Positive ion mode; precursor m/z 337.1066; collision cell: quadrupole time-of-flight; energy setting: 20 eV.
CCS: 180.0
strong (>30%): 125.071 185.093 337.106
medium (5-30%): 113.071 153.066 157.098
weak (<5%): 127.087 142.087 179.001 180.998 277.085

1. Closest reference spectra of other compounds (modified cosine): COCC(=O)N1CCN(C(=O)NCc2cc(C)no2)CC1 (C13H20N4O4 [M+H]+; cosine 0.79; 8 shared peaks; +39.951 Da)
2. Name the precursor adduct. [M+H]+
3. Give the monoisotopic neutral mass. 336.0989
4. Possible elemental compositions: C15H17ClN4O3 (+1.2 ppm), C11H15F3N6OS (+3.9 ppm), C16H12N6O3 (+6.7 ppm); 93 CHNOPSFCl formulas within 10 ppm
5. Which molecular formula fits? C15H17ClN4O3
6. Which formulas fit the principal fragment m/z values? 179.001 C8H4ClN2O+, 157.098 C7H13N2O2+, 127.087 C6H11N2O+, 125.071 C6H9N2O+, 113.071 C5H9N2O+
7. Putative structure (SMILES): Clc1cccc(-c2noc(N3CCN(C(=O)COC)CC3)n2)c1
